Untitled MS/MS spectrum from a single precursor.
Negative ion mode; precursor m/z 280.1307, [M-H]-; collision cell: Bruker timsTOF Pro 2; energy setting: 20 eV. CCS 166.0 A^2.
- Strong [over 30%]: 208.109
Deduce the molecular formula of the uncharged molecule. C13H19N3O4
Predicted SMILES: Cc1nc(C(=O)N(CCC(=O)O)CC2CCCO2)c[nH]1
